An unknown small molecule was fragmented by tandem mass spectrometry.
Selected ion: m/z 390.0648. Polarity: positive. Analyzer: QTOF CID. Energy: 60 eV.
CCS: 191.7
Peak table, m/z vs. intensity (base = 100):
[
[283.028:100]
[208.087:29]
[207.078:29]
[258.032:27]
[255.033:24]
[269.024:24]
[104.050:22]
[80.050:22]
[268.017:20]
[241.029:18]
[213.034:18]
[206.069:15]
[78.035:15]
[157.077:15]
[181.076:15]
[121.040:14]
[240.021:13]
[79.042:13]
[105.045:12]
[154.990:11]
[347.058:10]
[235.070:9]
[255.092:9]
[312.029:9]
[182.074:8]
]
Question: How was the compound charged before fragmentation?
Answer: [M+H]+
Question: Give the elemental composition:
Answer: C21H12ClN3O3
Question: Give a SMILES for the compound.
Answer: O=C1c2oc3ccc(Cl)cc3c(=O)c2C(c2ccncc2)N1c1ccccn1
